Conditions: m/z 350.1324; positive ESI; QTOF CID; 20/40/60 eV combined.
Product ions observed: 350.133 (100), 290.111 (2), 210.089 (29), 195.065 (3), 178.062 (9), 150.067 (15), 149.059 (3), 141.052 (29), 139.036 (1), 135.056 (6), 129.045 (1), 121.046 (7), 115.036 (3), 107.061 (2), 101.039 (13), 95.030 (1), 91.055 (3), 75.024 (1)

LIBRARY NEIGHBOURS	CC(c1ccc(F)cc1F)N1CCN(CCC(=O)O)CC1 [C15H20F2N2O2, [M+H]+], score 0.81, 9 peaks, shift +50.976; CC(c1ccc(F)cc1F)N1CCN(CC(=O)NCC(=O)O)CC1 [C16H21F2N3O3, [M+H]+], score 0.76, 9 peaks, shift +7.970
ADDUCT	[M+H]+
NEUTRAL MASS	349.1238
FORMULA	C17H17F2N3O3
SMILES	COC(=O)N1CCc2nn(CCc3cccc(F)c3F)c(=O)cc2C1
